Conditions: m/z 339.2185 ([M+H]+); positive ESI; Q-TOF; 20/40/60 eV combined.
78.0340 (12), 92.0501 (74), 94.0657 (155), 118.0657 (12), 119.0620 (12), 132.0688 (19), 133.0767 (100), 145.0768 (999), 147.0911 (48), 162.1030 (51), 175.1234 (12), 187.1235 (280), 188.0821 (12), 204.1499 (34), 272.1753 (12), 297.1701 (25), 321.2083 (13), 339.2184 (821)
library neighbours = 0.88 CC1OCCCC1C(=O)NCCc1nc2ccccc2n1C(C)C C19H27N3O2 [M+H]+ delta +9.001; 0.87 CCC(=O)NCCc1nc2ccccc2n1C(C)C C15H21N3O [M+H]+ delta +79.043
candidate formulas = C20H26N4O (+1.7 ppm), C14H28F2N4O3 (-5.1 ppm), C19H30O5 (+5.6 ppm), C15H32FN2O3P (-6.6 ppm), C20H31FOS (+9.6 ppm); 25 CHNOPSFCl formulas within 10 ppm
formula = C20H26N4O
smiles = c1(CCNC(=O)CC(C)n2cccc2)nc2ccccc2n1C(C)C
